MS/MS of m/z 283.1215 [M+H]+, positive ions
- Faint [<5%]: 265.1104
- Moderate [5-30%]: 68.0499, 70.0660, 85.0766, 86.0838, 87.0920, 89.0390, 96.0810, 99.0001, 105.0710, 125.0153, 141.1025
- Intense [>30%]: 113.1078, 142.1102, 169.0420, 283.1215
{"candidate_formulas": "C14H19ClN2O2 (+2.5 ppm), C15H14N4O2 (+9.0 ppm), C11H23ClN2O2S (-9.4 ppm), C11H19FO7 (+9.7 ppm); 28 CHNOPSFCl formulas within 10 ppm", "formula": "C14H19ClN2O2", "diagnostic_ions": "125.0153 = chlorobenzyl; 70.0660 = pyrrolinium (proline/pyrrolidine immonium)", "rdbe": "6", "groups": "amide, primary amine, benzene ring, pyrrolidine, aryl chloride", "smiles": "Cc1ccc(Cl)c(OC(C)C(=O)N2CCC(N)C2)c1", "instrument": "Bruker timsTOF Pro 2", "collision_energy": "20/40/60 eV combined", "ccs": "162.8"}
